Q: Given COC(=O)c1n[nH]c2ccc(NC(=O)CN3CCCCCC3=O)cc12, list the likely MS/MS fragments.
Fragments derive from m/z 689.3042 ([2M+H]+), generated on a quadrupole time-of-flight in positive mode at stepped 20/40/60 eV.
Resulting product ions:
**S above 30% of base peak** 126.092 [C7H12NO+]; 154.087 [C8H12NO2+]
**M 5-30%** 98.097 [C6H12N+]; 345.156 [C17H21N4O4+]
Collision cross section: 249.6
